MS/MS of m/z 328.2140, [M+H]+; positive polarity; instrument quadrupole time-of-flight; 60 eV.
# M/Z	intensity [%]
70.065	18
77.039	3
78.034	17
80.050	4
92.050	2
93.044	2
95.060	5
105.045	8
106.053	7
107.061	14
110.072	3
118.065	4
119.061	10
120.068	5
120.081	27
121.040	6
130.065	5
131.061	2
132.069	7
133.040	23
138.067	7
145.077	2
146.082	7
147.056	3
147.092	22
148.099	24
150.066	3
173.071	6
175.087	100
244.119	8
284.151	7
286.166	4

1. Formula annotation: C18H25N5O
2. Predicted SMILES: Cc1nn(C(C)C)c(C)c1NC(=O)c1ccc(N2CCCC2)nc1
